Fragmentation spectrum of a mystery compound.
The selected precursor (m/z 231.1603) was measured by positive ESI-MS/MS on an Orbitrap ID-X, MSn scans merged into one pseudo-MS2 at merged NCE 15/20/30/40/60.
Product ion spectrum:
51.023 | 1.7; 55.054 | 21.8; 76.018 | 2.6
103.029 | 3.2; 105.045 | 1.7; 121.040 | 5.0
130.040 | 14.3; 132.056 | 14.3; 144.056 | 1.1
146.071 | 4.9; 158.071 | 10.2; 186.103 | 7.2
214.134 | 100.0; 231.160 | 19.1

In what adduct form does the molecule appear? [M+H]+
Which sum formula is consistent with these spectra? C13H18N4
Best-matching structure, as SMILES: N#Cc1ccc(N2CCC(CCN)CC2)cn1
What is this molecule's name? 5-[4-(2-aminoethyl)piperidin-1-yl]pyridine-2-carbonitrile
